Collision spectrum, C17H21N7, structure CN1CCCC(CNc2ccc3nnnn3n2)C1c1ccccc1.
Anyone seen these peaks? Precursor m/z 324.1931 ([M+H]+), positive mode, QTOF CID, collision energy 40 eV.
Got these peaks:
│ m/e │ norm. int. % │
│ 91.0543 │ 100 │
│ 96.0807 │ 20 │
│ 115.0545 │ 24 │
│ 117.0697 │ 35 │
│ 120.0814 │ 22 │
│ 121.0514 │ 14 │
│ 128.0609 │ 19 │
│ 129.0702 │ 55 │
│ 131.0859 │ 61 │
│ 154.0670 │ 33 │
│ 158.0969 │ 26 │
│ 168.0813 │ 40 │
│ 186.1277 │ 34 │
│ 195.0930 │ 57 │
│ 223.0980 │ 15 │
